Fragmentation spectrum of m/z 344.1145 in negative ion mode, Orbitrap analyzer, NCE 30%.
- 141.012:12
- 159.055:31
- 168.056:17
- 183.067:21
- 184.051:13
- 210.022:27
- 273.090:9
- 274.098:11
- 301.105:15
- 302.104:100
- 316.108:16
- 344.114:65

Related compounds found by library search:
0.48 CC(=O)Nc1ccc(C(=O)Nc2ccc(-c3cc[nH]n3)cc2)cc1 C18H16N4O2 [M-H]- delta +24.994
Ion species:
[M-H]-
Formulas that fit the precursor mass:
C9H21F2N7OS2 (+0.2 ppm), C16H19ClF3N3 (-0.5 ppm), C19H15N5O2 (-2.3 ppm), C14H23F4NS2 (+2.8 ppm), C16H24FNO2S2 (-4.3 ppm); 31 CHNOPSFCl formulas within 5 ppm
Neutral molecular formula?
C19H15N5O2
Calculate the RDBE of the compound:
15
Key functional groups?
amide, benzene ring, pyrazole
Compound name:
N-(3-{3-[3-(1H-PYRAZOL-5-YL)PHENYL]-1,2,4-OXADIAZOL-5-YL}PHENYL)ACETAMIDE
Report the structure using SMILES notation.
CC(=O)Nc1cccc(-c2nc(-c3cccc(-c4ccn[nH]4)c3)no2)c1
